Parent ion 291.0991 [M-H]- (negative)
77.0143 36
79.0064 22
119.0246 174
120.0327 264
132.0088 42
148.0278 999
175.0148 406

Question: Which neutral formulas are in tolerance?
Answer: C13H22FO2PS (+0.5 ppm), C14H16N2O5 (+1.6 ppm), C15H12N6O (-3.0 ppm), C13H17N4O2P (-8.7 ppm); 35 CHNOPSFCl formulas within 10 ppm
Question: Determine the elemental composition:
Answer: C14H16N2O5
Question: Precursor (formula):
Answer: C14H15N2O5-
Question: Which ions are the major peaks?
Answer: 175.0148 C8H3N2O3-, 148.0278 C7H4N2O2-, 132.0088 C7H2NO2-, 120.0327 C6H4N2O-, 119.0246 C6H3N2O-
Question: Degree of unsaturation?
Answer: 8
Question: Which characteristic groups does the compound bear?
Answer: carboxylic acid, amide, benzene ring
Question: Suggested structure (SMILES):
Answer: c1cc(NC(=O)CC(C)(C)C(=O)O)cc2oc(=O)n(C)c12
Question: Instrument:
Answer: Bruker timsTOF Pro 2
Question: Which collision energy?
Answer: 60 eV
Question: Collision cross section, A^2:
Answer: 170.5
